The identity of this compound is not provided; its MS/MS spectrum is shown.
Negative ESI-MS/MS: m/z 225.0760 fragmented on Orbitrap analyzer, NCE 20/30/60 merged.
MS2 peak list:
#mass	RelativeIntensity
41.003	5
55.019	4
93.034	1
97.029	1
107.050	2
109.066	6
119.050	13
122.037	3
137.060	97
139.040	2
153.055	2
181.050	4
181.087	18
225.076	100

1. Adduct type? [M-H]-
2. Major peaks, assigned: 181.087 C10H13O3-, 137.060 C8H9O2-, 119.050 C8H7O-
3. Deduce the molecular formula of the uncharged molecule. C11H14O5
4. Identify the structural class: Organoheterocyclic compounds > Pyrans > Pyranones and derivatives
5. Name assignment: 4,8-Dihydroxy-3,7,8-trimethyl-5,7-dihydropyrano(4,3-b)pyran-2-one
6. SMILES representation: c1(O)c2c(oc(=O)c1C)C(C)(O)C(C)OC2
